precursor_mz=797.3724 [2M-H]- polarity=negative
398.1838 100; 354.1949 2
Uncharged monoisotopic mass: 399.1907. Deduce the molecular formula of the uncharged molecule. C20H25N5O4. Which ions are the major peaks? 398.1838 C20H24N5O4-. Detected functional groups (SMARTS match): carboxylic acid; amide; benzene ring; piperidine. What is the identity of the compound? 1-[3-(1-tert-butyl-1H-1,2,4-triazole-3-amido)benzoyl]piperidine-2-carboxylic acid. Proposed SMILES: CC(C)(C)n1cnc(C(=O)Nc2cccc(C(=O)N3CCCCC3C(=O)O)c2)n1. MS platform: Bruker timsTOF Pro 2. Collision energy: 40 eV. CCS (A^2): 278.3.
